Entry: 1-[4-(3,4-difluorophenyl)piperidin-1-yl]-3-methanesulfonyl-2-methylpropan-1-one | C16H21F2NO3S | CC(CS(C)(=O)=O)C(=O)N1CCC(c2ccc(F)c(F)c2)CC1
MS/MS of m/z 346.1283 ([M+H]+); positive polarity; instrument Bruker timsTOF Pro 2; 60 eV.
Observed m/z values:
ions = [
    (69.034, 24, "C4H5O+"),
    (84.081, 10, "C5H10N+"),
    (127.036, 100, "C7H5F2+"),
    (133.046, 20),
    (139.036, 10, "C8H5F2+"),
    (141.052, 17, "C8H7F2+"),
    (146.053, 7),
    (151.037, 5, "C9H5F2+"),
    (153.052, 46, "C9H7F2+"),
    (161.076, 4, "C11H10F+"),
    (165.052, 3, "C10H7F2+"),
    (166.060, 7, "C10H8F2+"),
    (179.066, 3, "C11H9F2+"),
    (181.082, 9, "C11H11F2+"),
    (198.109, 54, "C11H14F2N+"),
    (238.142, 3)
]
CCS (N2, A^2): 180.3
